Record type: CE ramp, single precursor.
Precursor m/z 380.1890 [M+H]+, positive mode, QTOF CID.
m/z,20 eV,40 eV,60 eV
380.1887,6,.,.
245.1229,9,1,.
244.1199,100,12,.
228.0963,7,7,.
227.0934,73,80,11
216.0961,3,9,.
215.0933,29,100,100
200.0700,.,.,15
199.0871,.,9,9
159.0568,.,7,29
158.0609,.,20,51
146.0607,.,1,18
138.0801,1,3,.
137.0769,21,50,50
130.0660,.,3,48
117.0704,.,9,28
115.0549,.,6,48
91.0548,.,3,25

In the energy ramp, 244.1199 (C12H14N5O+) starts as the base peak and 215.0933 (C11H11N4O+) ends as it.
Fragments: 244.1199 C12H14N5O+, 227.0934 C12H11N4O+, 215.0933 C11H11N4O+, 200.0700 C10H8N4O+, 137.0769 C9H10F+, 117.0704 C9H9+, 91.0548 C7H7+
Formula: C21H22FN5O
Name: 1-({[1-(3-fluoro-4-methylphenyl)ethyl]amino}methyl)-4,7-dimethyl-4H,5H-[1,2,4]triazolo[4,3-a]quinazolin-5-one
Smiles: Cc1ccc2c(c1)c(=O)n(C)c1nnc(CNC(C)c3ccc(C)c(F)c3)n21
